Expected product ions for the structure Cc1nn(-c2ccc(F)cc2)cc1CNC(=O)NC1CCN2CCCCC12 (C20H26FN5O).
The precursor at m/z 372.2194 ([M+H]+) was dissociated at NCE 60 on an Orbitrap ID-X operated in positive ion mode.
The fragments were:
189.0823 = 100 C11H10FN2+
177.0823 = 12 C10H10FN2+
174.0591 = 3 C10H7FN2+
167.1179 = 19 C9H15N2O+
162.0713 = 3
148.0555 = 20
145.0647 = 6
141.1384 = 13 C8H17N2+
139.0863 = 4 C7H11N2O+
136.0554 = 4
124.1118 = 85 C8H14N+
123.0239 = 5
122.0962 = 13 C8H12N+
117.0696 = 5
96.0805 = 21 C6H10N+
68.0492 = 3 C4H6N+
